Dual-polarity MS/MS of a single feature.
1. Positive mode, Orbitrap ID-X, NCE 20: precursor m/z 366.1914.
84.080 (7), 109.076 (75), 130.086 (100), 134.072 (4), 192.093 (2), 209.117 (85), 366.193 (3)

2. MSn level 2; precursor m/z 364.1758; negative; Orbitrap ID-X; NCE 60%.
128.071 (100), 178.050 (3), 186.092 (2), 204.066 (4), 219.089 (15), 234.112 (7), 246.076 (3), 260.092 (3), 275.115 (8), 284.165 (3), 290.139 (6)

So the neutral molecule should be 365.1841 from 366.1914 as [M+H]+, 365.1831 from 364.1758 as [M-H]-.
1. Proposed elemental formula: C19H27NO6
2. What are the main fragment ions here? from the [M+H]+ precursor, 209.117 C12H17O3+, 130.086 C6H12NO2+, 84.080 C5H10N+
3. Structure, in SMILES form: CCC(C(=O)N1CCCCC1C(=O)O)c1cc(OC)c(OC)c(OC)c1
